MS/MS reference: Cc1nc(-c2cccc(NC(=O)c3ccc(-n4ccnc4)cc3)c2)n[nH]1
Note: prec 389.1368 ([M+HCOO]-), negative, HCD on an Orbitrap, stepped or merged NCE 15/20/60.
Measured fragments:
MZ: 67.0297; 143.0609; 156.0562; 199.0619; 343.1315
I: 0.06; 0.31; 0.09; 0.55; 1.00
ann: C3H3N2-; C9H7N2-; C9H6N3-; C10H7N4O-; C19H15N6O-
